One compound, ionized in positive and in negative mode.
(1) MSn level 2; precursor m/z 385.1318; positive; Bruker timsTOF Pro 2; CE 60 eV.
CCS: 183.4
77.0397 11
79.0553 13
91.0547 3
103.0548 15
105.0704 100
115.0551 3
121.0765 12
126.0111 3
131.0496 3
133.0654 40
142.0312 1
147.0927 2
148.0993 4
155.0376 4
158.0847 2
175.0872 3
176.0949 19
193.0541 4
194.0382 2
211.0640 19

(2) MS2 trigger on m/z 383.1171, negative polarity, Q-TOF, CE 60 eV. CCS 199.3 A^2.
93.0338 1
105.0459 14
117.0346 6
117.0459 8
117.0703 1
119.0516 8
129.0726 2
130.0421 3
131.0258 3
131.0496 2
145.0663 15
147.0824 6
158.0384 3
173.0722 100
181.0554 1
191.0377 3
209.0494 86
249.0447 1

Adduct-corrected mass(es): 384.1245 from 385.1318 as [M+H]+; 384.1244 from 383.1171 as [M-H]-.
formula: C21H21ClN2O3
fragments: from the [M-H]- precursor, 209.0494 C10H10ClN2O-, 173.0722 C10H9N2O-, 145.0663 C10H9O-, 119.0516 C8H7O-, 105.0459 C6H5N2-
smiles: O=C(CC1CCOc2ccccc21)Nc1cc(N2CCCC2=O)ccc1Cl
